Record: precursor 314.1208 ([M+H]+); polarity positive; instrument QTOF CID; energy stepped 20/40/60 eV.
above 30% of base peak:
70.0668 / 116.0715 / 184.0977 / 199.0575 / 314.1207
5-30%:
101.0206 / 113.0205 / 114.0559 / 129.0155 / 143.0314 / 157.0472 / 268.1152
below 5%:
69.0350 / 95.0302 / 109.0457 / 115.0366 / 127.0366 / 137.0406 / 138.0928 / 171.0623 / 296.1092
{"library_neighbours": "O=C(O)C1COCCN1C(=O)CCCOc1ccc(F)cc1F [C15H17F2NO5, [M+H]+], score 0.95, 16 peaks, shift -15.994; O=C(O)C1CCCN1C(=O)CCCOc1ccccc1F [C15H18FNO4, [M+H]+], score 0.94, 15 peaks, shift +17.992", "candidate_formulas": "C15H17F2NO4 (+3.1 ppm), C12H25Cl2N3S (-3.5 ppm), C15H20FNO3S (-4.1 ppm), C13H17ClFN5O (+9.4 ppm); 41 CHNOPSFCl formulas within 10 ppm", "formula": "C15H17F2NO4", "fragments": "199.0575 C10H9F2O2+; 157.0472 C8H7F2O+; 143.0314 C7H5F2O+; 116.0715 C5H10NO2+; 70.0668 C4H8N+", "groups": "carboxylic acid, amide, benzene ring, pyrrolidine, aryl fluoride", "smiles": "O=C(O)C1CCCN1C(=O)CCCOc1ccc(F)cc1F", "name": "(2R)-1-[4-(2,4-difluorophenoxy)butanoyl]pyrrolidine-2-carboxylic acid"}
